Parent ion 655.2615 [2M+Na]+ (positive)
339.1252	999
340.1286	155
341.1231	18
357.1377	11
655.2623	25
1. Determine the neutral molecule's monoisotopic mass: 316.1358
2. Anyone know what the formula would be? C16H20N4OS
3. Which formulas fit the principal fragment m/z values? 339.1252 C16H20N4NaOS+
4. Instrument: Bruker timsTOF Pro 2
5. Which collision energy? stepped 20/40/60 eV
6. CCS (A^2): 261.6
